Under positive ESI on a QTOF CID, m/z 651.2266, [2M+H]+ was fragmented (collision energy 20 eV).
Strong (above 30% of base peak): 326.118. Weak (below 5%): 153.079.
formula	C14H19N3O4S
